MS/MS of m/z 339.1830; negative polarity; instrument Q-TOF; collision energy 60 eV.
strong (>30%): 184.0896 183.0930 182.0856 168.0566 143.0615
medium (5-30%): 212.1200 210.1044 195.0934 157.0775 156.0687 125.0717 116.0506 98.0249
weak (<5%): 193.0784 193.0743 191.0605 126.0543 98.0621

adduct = [M-H]-
neutral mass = 340.1899
fragments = 212.1200 C13H14N3-, 184.0896 C11H10N3-, 183.0930 C12H11N2-, 182.0856 C12H10N2-, 168.0566 C10H6N3-, 157.0775 C10H9N2-, 156.0687 C10H8N2-, 143.0615 C9H7N2-
formula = C19H24N4O2
rdbe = 10
groups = amide, benzene ring, pyrrolidine, imidazole
smiles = CCNC(=O)CCC(=O)N1CCCC1c1nc(-c2ccccc2)c[nH]1
